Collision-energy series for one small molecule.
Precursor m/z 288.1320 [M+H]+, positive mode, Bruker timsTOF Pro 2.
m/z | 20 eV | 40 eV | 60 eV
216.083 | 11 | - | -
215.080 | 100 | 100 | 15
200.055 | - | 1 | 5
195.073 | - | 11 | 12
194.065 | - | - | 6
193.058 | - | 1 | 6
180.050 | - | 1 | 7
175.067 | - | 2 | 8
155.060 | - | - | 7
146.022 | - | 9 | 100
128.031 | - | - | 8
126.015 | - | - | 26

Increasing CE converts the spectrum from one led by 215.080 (C10H10F3N2+) to one led by 146.022 (C6H3F3N+).
Question: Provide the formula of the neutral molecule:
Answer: C13H16F3N3O
Question: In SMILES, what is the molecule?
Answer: CN(C)C(=O)C1CCCN1c1cccc(C(F)(F)F)n1
